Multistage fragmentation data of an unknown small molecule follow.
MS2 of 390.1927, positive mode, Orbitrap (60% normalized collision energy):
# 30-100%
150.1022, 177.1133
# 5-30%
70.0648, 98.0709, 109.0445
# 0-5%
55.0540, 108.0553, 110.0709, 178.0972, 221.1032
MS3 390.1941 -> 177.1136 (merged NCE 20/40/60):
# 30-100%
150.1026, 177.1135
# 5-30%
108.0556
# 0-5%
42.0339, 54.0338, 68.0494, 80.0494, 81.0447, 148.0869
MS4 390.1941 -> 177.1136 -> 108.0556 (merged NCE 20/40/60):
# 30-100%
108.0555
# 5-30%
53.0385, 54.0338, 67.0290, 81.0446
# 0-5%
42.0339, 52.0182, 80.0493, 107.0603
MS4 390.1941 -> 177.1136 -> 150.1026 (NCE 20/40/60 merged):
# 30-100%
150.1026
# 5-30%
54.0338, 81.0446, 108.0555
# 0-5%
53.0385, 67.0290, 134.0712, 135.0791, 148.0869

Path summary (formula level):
C19H25FN5O3+ -(C10H12FNO3)-> C9H13N4+ -(C4H7N)-> C5H6N3+
C19H25FN5O3+ -(C10H12FNO3)-> C9H13N4+ -(CHN)-> C8H12N3+
{"adduct": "[M+H]+", "formula": "C19H24FN5O3", "smiles": "Cn1ccc(N2CCCC(NC(=O)NC(CO)Cc3ccc(F)cc3)C2=O)n1"}
